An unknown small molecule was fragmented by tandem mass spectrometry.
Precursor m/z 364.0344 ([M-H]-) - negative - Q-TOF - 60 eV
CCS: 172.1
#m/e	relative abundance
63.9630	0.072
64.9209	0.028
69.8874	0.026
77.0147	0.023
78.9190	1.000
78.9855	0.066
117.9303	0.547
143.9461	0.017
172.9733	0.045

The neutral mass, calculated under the [M-H]- assumption, is 364.0344 + 1.0073 = 365.0417 Da.
Elemental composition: C12H20BrN3O3S, +2.2 ppm, RDBE 4.
Formulas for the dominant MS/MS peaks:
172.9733 C5H6BrN2-, loss of C7H13NO3S
78.9855 CH3O2S-, loss of C11H16BrN3O
78.9190 Br-, loss of C12H19N3O3S; bromide
63.9630 O2S-, loss of C12H19BrN3O
Fragment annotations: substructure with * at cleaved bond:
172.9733 *c1[nH]nc(CC)c1Br
78.9855 *S(C)(=O)=O
Final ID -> C(C)N(C(=O)c1[nH]nc(CC)c1Br)C(C)CS(C)(=O)=O | C12H20BrN3O3S
